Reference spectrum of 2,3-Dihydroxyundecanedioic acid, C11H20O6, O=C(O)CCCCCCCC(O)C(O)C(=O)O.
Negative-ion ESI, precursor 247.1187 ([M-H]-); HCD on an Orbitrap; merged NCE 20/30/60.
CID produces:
44.9979:35 (CHO2-)
72.9929:83 (C2HO3-)
75.0087:696 (C2H3O3-)
171.1028:294 (C9H15O3-)
185.1182:63 (C10H17O3-)
201.1130:53 (C10H17O4-)
247.1179:1000 (C11H19O6-)
